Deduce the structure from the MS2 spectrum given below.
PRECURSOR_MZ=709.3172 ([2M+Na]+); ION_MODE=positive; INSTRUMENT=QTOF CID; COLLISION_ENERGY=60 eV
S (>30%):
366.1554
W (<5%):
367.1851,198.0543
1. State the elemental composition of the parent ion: C34H42N10NaO6+
2. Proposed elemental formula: C17H21N5O3
3. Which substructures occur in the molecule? amide, methoxy, secondary amine, benzene ring, morpholine, pyrrolidine
4. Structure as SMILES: COc1ccc(-n2cc(C(=O)N3CCC4(CNCCO4)C3)nn2)cc1
